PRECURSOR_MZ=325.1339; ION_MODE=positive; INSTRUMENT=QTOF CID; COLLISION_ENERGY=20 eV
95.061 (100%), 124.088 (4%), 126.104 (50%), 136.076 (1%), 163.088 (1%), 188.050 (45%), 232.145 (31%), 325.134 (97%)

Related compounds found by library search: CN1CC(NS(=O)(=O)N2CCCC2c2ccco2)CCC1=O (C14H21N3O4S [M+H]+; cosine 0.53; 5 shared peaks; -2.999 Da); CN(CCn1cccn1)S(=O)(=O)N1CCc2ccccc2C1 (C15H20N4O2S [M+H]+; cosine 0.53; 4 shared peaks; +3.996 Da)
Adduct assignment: [M+H]+
Suggest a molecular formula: C14H20N4O3S
Q: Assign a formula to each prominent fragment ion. 126.104 C6H12N3+, 124.088 C6H10N3+, 95.061 C5H7N2+
Which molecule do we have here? 2-(furan-2-yl)-N-methyl-N-[(1-methyl-1H-imidazol-2-yl)methyl]pyrrolidine-1-sulfonamide
Putative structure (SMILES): CN(Cc1nccn1C)S(=O)(=O)N1CCCC1c1ccco1
